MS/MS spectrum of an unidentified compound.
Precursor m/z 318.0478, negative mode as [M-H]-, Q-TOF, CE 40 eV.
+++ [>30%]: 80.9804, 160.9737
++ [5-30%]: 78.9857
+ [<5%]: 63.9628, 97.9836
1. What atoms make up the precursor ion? C12H16NO5S2-
2. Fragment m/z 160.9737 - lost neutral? C7H11NO3
3. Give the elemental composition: C12H17NO5S2
4. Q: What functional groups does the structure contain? carboxylic acid, amide, sulfone, thiophene
5. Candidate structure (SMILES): CCCC(CNC(=O)c1ccc(S(C)(=O)=O)s1)C(=O)O
6. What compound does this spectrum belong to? 2-{[(5-methanesulfonylthiophen-2-yl)formamido]methyl}pentanoic acid
